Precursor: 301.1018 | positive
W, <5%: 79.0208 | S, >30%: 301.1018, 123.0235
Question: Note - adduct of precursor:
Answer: [M+H]+
Question: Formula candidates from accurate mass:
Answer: C11H11F3N6O (-0.4 ppm), C13H17FN2O3S (+0.4 ppm), C9H16N8S2 (+2.0 ppm), C8H21ClN6S2 (-4.1 ppm), C16H16N2O2S (+4.2 ppm); 23 CHNOPSFCl formulas within 5 ppm
Question: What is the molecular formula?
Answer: C13H17FN2O3S
Question: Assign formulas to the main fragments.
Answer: 123.0235 C7H4FO+
Question: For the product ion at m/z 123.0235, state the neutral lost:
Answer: C6H14N2O2S
Question: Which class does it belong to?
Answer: Benzenoids > Benzene and substituted derivatives > Benzoic acids and derivatives
Question: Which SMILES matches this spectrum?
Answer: CS(=O)(=O)N1CCCN(C(=O)c2ccccc2F)CC1
Question: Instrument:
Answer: Orbitrap ID-X
Question: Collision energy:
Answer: 20% (normalized)
